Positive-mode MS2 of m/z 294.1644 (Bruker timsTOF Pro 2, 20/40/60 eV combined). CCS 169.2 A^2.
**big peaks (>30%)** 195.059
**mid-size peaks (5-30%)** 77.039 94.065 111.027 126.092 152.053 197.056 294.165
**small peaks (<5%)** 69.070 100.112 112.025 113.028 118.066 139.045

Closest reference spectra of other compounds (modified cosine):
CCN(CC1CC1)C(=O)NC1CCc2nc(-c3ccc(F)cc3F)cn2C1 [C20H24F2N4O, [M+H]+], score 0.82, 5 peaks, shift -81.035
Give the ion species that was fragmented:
[M+H]+
Monoisotopic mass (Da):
293.1562
Top-ranked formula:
C15H23N3OS
Assigned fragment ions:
195.059 C9H11N2OS+, 152.053 C8H10NS+, 126.092 C7H12NO+, 111.027 C6H7S+, 94.065 C6H8N+
Which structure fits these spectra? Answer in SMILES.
Cc1nc(C2CCCN2C(=O)N(C)C2CCCC2)cs1
